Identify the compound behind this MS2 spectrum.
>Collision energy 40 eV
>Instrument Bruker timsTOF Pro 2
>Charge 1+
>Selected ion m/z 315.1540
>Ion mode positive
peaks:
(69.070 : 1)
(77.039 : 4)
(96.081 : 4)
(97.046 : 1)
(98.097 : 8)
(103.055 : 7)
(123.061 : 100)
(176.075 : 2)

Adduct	[M+H]+
Formula	C15H23FN2O2S
Smiles	Cc1ccc(CNC2CCN(S(C)(=O)=O)CC2C)cc1F
